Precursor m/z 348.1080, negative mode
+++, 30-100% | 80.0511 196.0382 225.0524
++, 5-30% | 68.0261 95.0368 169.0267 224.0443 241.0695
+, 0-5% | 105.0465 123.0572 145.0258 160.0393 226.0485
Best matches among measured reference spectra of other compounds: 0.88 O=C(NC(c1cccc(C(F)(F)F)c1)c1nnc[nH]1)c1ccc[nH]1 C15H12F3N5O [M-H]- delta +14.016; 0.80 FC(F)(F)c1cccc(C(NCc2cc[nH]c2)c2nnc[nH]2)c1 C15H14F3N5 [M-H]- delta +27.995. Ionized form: [M-H]-. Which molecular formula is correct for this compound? C16H14F3N5O. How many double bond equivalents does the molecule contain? 11. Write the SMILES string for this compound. Cc1[nH]ccc1C(=O)NC(c1cccc(C(F)(F)F)c1)c1nnc[nH]1. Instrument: Bruker timsTOF Pro 2. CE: 60 eV. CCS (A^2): 183.3.
